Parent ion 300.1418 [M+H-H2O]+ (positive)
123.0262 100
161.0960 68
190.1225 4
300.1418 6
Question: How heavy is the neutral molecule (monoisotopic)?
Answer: 317.1449
Question: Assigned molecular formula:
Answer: C18H23NO2S
Question: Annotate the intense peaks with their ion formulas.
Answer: 190.1225 C12H16NO+; 161.0960 C11H13O+; 123.0262 C7H7S+
Question: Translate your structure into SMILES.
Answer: C(CC(O)c1cccs1)NC(=O)c1ccc(C(C)(C)C)cc1
Question: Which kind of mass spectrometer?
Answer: Orbitrap ID-X
Question: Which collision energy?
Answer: 20% (normalized)
